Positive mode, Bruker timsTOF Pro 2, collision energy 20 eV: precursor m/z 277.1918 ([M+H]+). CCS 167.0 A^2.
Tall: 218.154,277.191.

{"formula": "C16H24N2O2", "rdbe": "6", "smiles": "COc1ccccc1CC1CCCN(CCC(N)=O)C1"}
